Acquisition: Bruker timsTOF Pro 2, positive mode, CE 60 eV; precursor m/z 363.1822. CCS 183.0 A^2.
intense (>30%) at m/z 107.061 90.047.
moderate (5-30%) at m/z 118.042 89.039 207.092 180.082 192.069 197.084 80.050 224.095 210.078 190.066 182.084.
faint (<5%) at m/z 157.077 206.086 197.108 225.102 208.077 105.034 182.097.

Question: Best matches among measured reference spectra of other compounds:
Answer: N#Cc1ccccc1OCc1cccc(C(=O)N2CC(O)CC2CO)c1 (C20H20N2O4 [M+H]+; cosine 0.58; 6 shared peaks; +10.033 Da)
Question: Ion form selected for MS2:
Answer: [M+H]+
Question: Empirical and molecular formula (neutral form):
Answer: C21H22N4O2
Question: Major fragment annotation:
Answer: 224.095 C14H12N2O+; 210.078 C13H10N2O+; 207.092 C14H11N2+; 192.069 C13H8N2+; 180.082 C13H10N+; 107.061 C6H7N2+; 90.047 C7H6+; 89.039 C7H5+
Question: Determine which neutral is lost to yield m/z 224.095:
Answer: C7H11N2O
Question: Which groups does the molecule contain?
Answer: amide, benzene ring, pyrazole
Question: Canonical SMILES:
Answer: CC(C)C(=O)Nc1ccc(NC(=O)c2ccc(Cn3cccn3)cc2)cc1
